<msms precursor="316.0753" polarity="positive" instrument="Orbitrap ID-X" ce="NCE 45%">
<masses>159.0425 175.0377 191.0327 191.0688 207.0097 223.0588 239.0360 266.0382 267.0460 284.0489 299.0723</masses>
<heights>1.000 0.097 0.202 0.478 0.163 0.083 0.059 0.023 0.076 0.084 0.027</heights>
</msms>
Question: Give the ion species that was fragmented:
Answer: [M+H]+
Question: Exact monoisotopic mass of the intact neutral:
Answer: 315.0678
Question: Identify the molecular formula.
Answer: C15H13N3O3S
Question: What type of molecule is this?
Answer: Organoheterocyclic compounds / Benzimidazoles
Question: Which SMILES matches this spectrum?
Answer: COC(=O)Nc1nc2ccc([S+]([O-])c3ccccc3)cc2[nH]1
